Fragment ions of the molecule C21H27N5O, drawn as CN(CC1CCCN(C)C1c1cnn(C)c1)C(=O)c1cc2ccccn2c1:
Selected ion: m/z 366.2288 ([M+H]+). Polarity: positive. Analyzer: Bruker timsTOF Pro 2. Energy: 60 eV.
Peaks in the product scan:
144.045 100
116.050 72
95.061 16
135.092 13
89.039 9
108.081 7
94.065 6
120.069 4
